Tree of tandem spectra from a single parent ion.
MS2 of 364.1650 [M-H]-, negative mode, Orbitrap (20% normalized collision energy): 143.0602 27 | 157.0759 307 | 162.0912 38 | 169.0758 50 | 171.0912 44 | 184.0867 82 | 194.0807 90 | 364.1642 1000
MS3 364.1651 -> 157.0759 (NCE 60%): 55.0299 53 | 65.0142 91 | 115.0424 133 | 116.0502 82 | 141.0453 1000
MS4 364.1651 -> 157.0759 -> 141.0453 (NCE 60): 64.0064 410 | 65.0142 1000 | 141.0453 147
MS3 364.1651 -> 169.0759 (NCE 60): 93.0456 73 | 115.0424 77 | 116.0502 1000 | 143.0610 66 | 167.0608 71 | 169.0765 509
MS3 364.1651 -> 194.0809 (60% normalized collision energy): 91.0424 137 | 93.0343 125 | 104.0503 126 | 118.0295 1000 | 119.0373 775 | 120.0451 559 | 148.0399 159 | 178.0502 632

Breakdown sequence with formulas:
C21H22N3O3- -(C11H13NO3)-> C10H9N2- -(CH4)-> C9H5N2-
C21H22N3O3- -(C10H13NO3)-> C11H9N2-
C21H22N3O3- -(C11H10N2)-> C10H12NO3-
What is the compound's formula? C21H23N3O3
Connectivity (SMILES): COC(=O)c1cc(CNC(C)c2ncc(-c3ccccc3)[nH]2)ccc1OC
